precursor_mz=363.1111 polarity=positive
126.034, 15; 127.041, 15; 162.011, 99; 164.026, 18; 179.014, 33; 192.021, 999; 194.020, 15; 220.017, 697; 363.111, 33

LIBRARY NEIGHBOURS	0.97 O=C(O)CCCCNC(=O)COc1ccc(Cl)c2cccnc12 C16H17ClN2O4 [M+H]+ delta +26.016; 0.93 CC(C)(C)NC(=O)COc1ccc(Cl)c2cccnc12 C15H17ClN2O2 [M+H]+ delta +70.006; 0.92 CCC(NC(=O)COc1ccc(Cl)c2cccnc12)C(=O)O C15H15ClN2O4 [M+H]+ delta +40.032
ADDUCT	[M+H]+
FORMULA	C18H19ClN2O4
FRAGMENTS	220.017 C11H7ClNO2+; 192.021 C10H7ClNO+; 162.011 C9H5ClN+
SMILES	O=C(COc1ccc(Cl)c2cccnc12)NC1CCC(C(=O)O)CC1
INSTRUMENT	Bruker timsTOF Pro 2
COLLISION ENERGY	stepped 20/40/60 eV
CCS	188.6
